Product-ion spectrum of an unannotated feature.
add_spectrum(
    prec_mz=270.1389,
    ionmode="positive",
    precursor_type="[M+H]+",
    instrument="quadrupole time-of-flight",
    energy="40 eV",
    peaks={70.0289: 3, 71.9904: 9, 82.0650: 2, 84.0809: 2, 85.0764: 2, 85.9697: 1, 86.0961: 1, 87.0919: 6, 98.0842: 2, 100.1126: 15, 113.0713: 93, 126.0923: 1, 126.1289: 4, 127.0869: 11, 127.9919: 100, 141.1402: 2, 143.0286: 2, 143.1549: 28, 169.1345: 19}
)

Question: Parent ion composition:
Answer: C11H20N5OS+
Question: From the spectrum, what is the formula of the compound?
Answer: C11H19N5OS
Question: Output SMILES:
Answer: CC(C)C1CN(C)CCN1C(=O)Nc1cnns1
